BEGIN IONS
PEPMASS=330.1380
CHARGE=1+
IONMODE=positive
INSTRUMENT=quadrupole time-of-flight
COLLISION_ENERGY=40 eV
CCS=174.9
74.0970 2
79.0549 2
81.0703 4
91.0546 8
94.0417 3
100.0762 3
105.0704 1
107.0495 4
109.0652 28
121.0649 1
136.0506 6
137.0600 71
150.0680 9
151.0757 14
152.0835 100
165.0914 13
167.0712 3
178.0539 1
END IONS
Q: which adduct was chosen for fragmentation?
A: [M+H]+
Q: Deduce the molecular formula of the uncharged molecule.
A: C15H23NO5S
Q: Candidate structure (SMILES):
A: CCN(CC)C(=O)CS(=O)(=O)c1cc(OC)c(OC)cc1C
